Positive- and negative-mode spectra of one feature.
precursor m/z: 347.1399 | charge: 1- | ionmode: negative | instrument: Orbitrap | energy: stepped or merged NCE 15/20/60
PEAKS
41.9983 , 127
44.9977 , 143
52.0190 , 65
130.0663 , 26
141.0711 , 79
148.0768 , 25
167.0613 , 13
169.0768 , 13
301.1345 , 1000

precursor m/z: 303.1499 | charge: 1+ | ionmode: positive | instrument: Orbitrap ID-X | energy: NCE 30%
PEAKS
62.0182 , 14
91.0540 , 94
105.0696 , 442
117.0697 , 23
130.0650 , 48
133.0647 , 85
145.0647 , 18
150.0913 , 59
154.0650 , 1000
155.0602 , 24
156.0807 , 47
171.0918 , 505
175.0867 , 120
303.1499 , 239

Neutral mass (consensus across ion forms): 302.1417 from 347.1399 as [M+HCOO]-, 302.1426 from 303.1499 as [M+H]+
{"formula": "C20H18N2O", "fragments": "from the [M+HCOO]- precursor, 301.1345 C20H17N2O-; 52.0190 C3H2N-; 41.9983 CNO-", "smiles": "O=C(CCc1ccccc1)NN=Cc1cccc2ccccc12"}
